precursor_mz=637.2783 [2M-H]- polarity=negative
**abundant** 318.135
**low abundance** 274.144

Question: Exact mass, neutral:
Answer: 319.1420
Question: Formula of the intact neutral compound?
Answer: C17H21NO5
Question: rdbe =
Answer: 8
Question: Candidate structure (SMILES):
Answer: O=C(O)C1CN(C(=O)C2(c3ccccc3)CCOCC2)CCO1
Question: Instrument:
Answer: Bruker timsTOF Pro 2
Question: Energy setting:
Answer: 20/40/60 eV combined
Question: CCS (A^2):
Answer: 242.4
